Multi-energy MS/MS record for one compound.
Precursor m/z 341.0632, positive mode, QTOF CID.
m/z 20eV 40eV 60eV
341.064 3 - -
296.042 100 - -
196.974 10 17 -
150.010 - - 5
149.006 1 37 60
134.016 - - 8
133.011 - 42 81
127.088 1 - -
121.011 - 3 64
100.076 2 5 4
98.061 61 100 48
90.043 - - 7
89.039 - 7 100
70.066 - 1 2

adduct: [M+H]+
fragments: 296.042 C13H14NO3S2+; 196.974 C8H5O2S2+; 133.011 C8H5S+; 98.061 C5H8NO+
formula: C14H16N2O4S2
name: (2R,3S)-4-(1-benzothiophene-3-sulfonyl)-2-methylmorpholine-3-carboxamide
smiles: CC1OCCN(S(=O)(=O)c2csc3ccccc23)C1C(N)=O
